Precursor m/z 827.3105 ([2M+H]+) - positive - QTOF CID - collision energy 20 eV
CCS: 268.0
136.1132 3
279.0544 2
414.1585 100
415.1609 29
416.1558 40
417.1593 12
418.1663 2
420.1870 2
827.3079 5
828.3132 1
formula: C22H24ClN3O3
smiles: Cc1cc(C)c(NC(=O)CNC(=O)C2CC(=O)N(c3ccccc3Cl)C2)c(C)c1
